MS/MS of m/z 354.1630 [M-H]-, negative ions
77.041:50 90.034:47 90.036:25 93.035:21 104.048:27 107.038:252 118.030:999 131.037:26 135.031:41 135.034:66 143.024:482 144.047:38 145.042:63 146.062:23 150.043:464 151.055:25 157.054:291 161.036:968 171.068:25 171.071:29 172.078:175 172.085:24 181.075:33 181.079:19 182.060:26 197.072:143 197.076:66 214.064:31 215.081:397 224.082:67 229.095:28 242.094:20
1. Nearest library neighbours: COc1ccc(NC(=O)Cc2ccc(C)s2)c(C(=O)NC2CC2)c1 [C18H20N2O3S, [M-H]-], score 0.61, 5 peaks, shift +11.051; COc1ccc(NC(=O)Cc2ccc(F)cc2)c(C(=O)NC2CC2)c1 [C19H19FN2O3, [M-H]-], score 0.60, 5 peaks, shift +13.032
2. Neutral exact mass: 355.1696
3. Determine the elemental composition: C20H22FN3O2
4. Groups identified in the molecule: amide; tertiary amine; benzene ring; piperidine; aryl fluoride
5. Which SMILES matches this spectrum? C1(C(=O)Nc2cc(C(N)=O)ccc2F)CCCN(Cc2ccccc2)C1
6. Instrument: Bruker timsTOF Pro 2
7. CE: 60 eV
8. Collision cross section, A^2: 194.3
